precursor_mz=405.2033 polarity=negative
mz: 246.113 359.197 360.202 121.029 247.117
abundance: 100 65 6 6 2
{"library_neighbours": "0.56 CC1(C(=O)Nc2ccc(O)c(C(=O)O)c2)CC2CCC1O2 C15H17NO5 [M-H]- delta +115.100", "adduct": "[M+HCOO]-", "formula": "C20H28N2O4", "neutral_losses": "CH2O2 (formic acid from the adduct) to 359.197", "smiles": "CC(C)(C)CNC(=O)c1ccc(C(=O)N2CCOCC23CCOC3)cc1", "name": "N-(2,2-dimethylpropyl)-4-{2,9-dioxa-6-azaspiro[4.5]decane-6-carbonyl}benzamide", "instrument": "Bruker timsTOF Pro 2", "collision_energy": "40 eV", "ccs": "203.3"}
